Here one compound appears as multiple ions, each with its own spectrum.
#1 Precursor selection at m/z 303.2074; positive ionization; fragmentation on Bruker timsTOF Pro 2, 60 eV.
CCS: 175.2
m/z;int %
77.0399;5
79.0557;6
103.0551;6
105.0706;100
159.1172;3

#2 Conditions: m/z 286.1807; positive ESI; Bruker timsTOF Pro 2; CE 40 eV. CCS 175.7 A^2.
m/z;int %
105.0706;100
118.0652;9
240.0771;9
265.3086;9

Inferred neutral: 302.2001 from 303.2074 as [M+H]+, 302.2000 from 286.1807 as [M+H-NH3]+
- Formula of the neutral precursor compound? C18H26N2O2
- Assign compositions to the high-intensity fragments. from the [M+H-NH3]+ precursor, 118.0652 C8H8N+, 105.0706 C8H9+
- Compound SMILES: Cc1cccc(C2(C(=O)NCC(C)(C)C(N)=O)CCCC2)c1
